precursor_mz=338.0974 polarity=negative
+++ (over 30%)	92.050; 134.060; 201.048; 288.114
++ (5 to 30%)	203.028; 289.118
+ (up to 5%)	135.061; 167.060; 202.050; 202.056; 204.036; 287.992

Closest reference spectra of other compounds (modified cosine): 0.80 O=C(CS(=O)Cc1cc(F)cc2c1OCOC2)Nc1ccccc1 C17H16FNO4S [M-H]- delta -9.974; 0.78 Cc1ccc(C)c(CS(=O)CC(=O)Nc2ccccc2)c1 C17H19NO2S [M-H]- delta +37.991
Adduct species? [M-H]-
Neutral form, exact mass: 339.1041
Which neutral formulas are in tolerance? C26H13N (-0.4 ppm), C18H17N3O2S (+1.6 ppm), C15H21ClF3NS (+3.4 ppm), C11H21ClF3NO5 (-4.0 ppm), C14H13N9S (+9.5 ppm); 73 CHNOPSFCl formulas within 10 ppm
Formula: C18H17N3O2S
Structure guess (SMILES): O=C(CS(=O)Cc1ccc(-n2cccn2)cc1)Nc1ccccc1
Instrument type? Bruker timsTOF Pro 2
Which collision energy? 20 eV
CCS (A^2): 184.8
